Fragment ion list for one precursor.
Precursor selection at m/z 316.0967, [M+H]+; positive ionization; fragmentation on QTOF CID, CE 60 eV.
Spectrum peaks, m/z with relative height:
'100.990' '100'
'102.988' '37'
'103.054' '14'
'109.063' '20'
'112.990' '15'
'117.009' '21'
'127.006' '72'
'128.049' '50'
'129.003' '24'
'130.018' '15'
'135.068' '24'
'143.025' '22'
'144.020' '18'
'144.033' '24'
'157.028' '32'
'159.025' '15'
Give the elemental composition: C15H14ClN5O. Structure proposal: N#Cc1cccc(C2CN(c3ncnc(N)c3Cl)CCO2)c1.
